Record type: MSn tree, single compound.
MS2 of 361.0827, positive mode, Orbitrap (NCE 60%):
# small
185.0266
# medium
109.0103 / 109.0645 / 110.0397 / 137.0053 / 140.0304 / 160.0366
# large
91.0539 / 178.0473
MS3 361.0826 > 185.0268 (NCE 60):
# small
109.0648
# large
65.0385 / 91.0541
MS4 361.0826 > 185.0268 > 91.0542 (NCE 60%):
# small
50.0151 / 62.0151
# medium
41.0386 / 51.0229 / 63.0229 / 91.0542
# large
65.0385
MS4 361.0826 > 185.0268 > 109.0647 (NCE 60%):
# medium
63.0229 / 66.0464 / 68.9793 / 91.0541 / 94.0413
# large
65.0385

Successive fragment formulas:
C15H16F3N2O3S+ -(C7H7F3N2)-> C8H9O3S+ -(CH2O3S)-> C7H7+
C15H16F3N2O3S+ -(C7H7F3N2)-> C8H9O3S+ -(CO2S)-> C7H9O+
adduct: [M+H]+
formula: C15H15F3N2O3S
smiles: c1ccc(CNS(=O)(=O)c2ccccc2COC)nc1C(F)(F)F
